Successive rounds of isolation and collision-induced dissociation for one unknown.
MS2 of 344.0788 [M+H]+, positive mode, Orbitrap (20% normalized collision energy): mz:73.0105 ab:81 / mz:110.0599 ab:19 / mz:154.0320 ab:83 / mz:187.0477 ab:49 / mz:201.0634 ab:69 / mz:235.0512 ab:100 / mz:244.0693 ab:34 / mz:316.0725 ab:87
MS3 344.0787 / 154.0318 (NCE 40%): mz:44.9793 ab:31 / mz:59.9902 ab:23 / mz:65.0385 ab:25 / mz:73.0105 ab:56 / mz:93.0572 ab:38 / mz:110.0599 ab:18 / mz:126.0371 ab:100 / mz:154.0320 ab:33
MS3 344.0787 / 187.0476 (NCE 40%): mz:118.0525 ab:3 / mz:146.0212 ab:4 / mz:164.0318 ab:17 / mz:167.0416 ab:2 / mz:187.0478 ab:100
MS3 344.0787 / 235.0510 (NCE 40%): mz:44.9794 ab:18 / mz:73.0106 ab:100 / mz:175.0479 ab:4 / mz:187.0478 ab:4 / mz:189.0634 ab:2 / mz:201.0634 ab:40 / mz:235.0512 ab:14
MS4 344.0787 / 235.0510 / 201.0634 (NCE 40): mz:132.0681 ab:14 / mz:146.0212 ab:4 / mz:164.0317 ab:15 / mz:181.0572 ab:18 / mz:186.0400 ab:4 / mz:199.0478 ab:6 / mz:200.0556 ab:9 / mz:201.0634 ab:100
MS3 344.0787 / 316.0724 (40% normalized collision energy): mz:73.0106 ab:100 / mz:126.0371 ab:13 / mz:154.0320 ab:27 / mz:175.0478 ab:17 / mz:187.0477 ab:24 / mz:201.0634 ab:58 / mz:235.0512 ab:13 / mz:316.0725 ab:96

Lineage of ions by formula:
C13H13F3N5OS+, minus C5H7N3OS gives C8H6F3N2+
C13H13F3N5OS+, minus N2 gives C13H13F3N3OS+
Formula: C13H12F3N5OS. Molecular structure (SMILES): Cc1nnsc1C(=O)NC1CN(c2cc(C(F)(F)F)ccn2)C1.
